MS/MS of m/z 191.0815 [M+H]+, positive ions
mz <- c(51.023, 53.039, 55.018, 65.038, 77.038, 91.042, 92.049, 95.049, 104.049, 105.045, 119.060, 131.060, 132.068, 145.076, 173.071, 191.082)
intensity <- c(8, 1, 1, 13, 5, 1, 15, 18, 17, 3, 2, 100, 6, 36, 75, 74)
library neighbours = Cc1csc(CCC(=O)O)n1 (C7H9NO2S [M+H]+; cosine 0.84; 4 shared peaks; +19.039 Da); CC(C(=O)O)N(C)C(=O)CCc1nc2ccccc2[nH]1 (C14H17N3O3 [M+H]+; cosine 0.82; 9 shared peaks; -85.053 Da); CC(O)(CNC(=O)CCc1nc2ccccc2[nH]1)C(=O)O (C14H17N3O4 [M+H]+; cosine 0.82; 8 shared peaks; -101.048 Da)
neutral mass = 190.0742
candidate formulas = C10H10N2O2 (0.0 ppm), C5H11ClN6 (+4.5 ppm)
formula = C10H10N2O2
fragments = 173.071 C10H9N2O+, 145.076 C9H9N2+, 132.068 C8H8N2+, 131.060 C8H7N2+, 77.038 C6H5+
class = Benzimidazoles
groups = carboxylic acid; benzene ring; imidazole
smiles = O=C(O)CCc1nc2ccccc2[nH]1
name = Procodazole
instrument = Orbitrap ID-X, MSn scans merged into one pseudo-MS2
collision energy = stepped or merged NCE 20/40/45/60
